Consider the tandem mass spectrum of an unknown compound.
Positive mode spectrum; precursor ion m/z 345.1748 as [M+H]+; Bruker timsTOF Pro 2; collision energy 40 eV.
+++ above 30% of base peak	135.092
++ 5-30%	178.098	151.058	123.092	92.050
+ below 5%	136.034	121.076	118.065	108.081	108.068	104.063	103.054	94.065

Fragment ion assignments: 135.092 C8H11N2+; 123.092 C7H11N2+; 92.050 C6H6N+. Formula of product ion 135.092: C8H11N2+. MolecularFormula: C18H24N4OS. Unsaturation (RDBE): 9. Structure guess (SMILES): c1cccc(C(CSC)NC(=O)NCc2cccnc2N(C)C)c1.
